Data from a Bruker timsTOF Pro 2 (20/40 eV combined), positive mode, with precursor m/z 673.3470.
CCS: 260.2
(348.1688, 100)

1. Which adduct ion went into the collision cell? [2M+Na]+
2. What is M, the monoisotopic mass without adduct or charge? 325.1790
3. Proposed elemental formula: C19H23N3O2
